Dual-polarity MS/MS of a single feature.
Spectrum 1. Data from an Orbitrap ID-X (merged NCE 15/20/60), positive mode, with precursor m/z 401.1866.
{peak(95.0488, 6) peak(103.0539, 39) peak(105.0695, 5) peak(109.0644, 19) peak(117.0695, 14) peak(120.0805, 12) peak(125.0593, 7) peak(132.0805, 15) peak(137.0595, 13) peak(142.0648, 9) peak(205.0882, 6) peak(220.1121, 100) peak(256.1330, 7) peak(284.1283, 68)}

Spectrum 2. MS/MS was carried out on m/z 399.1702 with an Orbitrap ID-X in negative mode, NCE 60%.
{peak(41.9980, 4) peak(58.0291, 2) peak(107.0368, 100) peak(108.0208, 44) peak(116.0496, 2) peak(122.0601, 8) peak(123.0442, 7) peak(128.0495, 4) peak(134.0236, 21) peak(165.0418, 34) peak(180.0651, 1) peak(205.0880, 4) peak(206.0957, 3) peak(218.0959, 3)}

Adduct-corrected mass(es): 400.1793 from 401.1866 as [M+H]+, 400.1775 from 399.1702 as [M-H]-.
Formula:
C25H24N2O3
What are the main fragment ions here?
from the [M+H]+ precursor, 284.1283 C17H18NO3+; 220.1121 C16H14N+; 132.0805 C9H10N+; 109.0644 C7H9O+; 103.0539 C8H7+
Annotated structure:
COc1ccc(OCC(=O)NCC(c2ccccc2)c2c[nH]c3ccccc23)cc1
